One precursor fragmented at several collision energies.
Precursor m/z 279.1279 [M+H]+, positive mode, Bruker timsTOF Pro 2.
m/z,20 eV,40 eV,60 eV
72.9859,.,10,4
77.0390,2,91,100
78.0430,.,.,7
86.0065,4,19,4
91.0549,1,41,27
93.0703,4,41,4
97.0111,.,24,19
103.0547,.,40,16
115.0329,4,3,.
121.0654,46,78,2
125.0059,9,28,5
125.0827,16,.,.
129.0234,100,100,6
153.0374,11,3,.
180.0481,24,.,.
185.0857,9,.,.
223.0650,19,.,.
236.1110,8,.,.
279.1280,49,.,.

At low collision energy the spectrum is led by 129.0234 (C3H5N4S+); at high energy, 77.0390 (C6H5+) takes over.
FRAGMENTS: 223.0650 C9H11N4OS+, 153.0374 C8H9OS+, 129.0234 C3H5N4S+, 125.0827 C5H9N4+, 121.0654 C8H9O+, 103.0547 C8H7+, 93.0703 C7H9+, 91.0549 C7H7+
FORMULA: C13H18N4OS
SMILES: CC(C)Cn1nnnc1SCCOc1ccccc1
NAME: 1-(2-methylpropyl)-5-[(2-phenoxyethyl)sulfanyl]-1H-1,2,3,4-tetrazole
